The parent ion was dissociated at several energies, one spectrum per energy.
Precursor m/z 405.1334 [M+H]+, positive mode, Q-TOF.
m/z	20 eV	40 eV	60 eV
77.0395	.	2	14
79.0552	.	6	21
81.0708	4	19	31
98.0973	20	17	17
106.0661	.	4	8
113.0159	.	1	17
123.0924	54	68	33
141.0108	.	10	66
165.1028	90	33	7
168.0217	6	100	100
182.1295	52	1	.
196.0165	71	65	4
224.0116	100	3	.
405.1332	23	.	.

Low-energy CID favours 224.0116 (C10H7ClNO3+), whereas high-energy CID favours 168.0217 (C8H7ClNO+).
Question: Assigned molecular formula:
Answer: C19H21ClN4O4
Question: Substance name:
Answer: 2-(6-chloro-3-oxo-3,4-dihydro-2H-1,4-benzoxazin-4-yl)-N-[1-(5-methyl-1,2,4-oxadiazol-3-yl)cyclohexyl]acetamide
Question: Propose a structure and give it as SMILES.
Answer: Cc1nc(C2(NC(=O)CN3C(=O)COc4ccc(Cl)cc43)CCCCC2)no1
